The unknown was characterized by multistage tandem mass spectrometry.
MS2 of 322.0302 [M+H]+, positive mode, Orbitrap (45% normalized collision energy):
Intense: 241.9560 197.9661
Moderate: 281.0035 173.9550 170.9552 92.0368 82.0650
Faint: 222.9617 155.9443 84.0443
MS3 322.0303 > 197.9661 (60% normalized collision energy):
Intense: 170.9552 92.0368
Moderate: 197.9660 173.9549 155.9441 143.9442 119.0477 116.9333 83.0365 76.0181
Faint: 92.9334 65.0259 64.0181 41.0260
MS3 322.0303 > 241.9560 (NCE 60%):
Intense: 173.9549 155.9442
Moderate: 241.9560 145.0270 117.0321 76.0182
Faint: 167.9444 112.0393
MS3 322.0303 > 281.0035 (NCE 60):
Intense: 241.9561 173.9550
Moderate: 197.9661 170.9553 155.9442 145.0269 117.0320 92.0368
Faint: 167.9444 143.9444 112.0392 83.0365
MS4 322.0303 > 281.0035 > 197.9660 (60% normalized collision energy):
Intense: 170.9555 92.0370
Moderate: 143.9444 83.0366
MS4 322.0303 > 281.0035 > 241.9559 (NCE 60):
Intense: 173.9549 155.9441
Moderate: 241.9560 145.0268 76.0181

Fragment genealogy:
C12H13BrN5O+ -(C6H8N2O)-> C6H5BrN3+
C12H13BrN5O+ -(C2H3N)-> C10H10BrN4O+ -(C4H5NO)-> C6H5BrN3+
1. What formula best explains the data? C12H12BrN5O
2. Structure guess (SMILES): CCC(CC#N)NC(=O)c1nnc2ccc(Br)cn12
